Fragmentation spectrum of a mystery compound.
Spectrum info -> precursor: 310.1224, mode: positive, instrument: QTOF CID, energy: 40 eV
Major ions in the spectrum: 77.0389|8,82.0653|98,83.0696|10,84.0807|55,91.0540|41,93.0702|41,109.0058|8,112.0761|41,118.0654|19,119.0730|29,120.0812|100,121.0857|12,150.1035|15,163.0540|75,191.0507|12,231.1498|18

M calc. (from [M+H-CH3OH]+): 310.1224 + 31.0189 = 341.1413 Da
Taking C15H23N3O4S from the 52 candidates at 10 ppm (+1.2 ppm error, RDBE 6).
Fragment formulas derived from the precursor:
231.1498 C14H19N2O+, loss of HNO2S
120.0812 C8H10N+, loss of C6H10N2O3S
119.0730 C8H9N+, loss of C6H11N2O3S
118.0654 C8H8N+, loss of C6H12N2O3S
112.0761 C6H10NO+, loss of C8H10N2O2S
93.0702 C7H9+, loss of C7H11N3O3S
91.0540 C7H7+, loss of C7H13N3O3S; benzyl/tropylium
84.0807 C5H10N+, loss of C9H10N2O3S; tetrahydropyridinium (piperidine type)
82.0653 C5H8N+, loss of C9H12N2O3S
Result: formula C15H23N3O4S, SMILES COCc1ccc(CNC(=O)C2CCN(S(N)(=O)=O)CC2)cc1
